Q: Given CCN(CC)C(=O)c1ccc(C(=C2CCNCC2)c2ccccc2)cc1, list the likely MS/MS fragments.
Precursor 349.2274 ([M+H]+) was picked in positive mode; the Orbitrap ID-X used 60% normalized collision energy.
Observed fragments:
Large [over 30%]: 44.0129, 72.0440 [C3H6NO+], 82.0648 [C5H8N+], 91.0538, 100.0753 [C5H10NO+], 156.0565, 204.0934 [C16H12+], 247.1120 [C18H15O+].
